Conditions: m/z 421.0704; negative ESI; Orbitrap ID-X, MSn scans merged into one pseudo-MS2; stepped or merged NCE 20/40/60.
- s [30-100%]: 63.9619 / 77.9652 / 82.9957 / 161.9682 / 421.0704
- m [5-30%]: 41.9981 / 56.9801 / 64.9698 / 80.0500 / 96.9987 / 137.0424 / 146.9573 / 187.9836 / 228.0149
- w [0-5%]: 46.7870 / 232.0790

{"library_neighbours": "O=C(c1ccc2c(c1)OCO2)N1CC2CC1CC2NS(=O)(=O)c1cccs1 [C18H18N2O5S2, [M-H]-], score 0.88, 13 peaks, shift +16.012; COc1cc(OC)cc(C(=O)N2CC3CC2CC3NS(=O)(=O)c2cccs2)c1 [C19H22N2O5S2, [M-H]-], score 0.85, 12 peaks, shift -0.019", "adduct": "[M-H]-", "formula": "C19H22N2O3S3", "fragments": "161.9682 C4H4NO2S2-, 146.9573 C4H3O2S2-, 96.9987 C4H3NS-, 82.9957 C4H3S-, 80.0500 C5H6N-, 77.9652 NO2S-, 63.9619 O2S-, 41.9981 CNO-", "smiles": "O=C(c1cc2c(s1)CCCC2)N1CC2CC1CC2NS(=O)(=O)c1cccs1", "name": "N-[2-(4,5,6,7-TETRAHYDRO-1-BENZOTHIOPHENE-2-CARBONYL)-2-AZABICYCLO[2.2.1]HEPTAN-5-YL]THIOPHENE-2-SULFONAMIDE"}
